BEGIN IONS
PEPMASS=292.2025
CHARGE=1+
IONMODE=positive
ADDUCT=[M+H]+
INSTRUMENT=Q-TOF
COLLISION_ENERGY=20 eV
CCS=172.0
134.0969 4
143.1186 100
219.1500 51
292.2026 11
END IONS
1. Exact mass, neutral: 291.1947
2. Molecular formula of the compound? C16H25N3O2
3. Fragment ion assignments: 219.1500 C13H19N2O+; 143.1186 C7H15N2O+; 134.0969 C9H12N+
4. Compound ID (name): 2-{[(dimethylcarbamoyl)methyl](ethyl)amino}-N-ethyl-N-phenylacetamide
5. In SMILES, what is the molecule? CCN(CC(=O)N(C)C)CC(=O)N(CC)c1ccccc1
